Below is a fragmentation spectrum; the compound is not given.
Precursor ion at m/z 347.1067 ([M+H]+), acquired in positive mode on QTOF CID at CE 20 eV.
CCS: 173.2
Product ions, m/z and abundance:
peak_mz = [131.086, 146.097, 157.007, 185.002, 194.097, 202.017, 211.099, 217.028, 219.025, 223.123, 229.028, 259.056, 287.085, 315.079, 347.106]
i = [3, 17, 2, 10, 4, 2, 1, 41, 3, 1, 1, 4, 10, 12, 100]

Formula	C17H18N2O4S
Smiles	O(C)C(=O)c1ccc(S(=O)(=O)NCC2(c3ccccc3)CC2)cn1
